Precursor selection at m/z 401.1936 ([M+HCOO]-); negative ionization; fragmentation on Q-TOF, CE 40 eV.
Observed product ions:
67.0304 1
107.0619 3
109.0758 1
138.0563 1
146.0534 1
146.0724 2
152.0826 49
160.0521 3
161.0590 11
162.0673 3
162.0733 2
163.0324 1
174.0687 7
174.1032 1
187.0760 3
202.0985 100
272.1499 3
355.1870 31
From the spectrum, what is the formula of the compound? C18H24N6O2
Structure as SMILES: CCCn1cc(C(=O)NC2CC(=O)N(C3CC3)C2c2ccnn2C)cn1
So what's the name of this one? N-[(2R,3R)-1-cyclopropyl-2-(1-methyl-1H-pyrazol-5-yl)-5-oxopyrrolidin-3-yl]-1-propyl-1H-pyrazole-4-carboxamide
